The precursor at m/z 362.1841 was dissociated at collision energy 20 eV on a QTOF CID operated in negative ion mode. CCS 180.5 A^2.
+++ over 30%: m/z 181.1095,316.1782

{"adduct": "[M+HCOO]-", "neutral_mass": "317.1852", "formula": "C16H23N5O2", "fragments": "316.1782 C16H22N5O2-; 181.1095 C8H13N4O-", "neutral_losses": "CH2O2 (formic acid from the adduct) to 316.1782", "smiles": "CCCc1[nH]ccc1C(=O)N(C)CC1OCCC1c1ncn[nH]1", "name": "N-methyl-2-propyl-N-{[(2S,3S)-3-(1H-1,2,4-triazol-5-yl)oxolan-2-yl]methyl}-1H-pyrrole-3-carboxamide"}
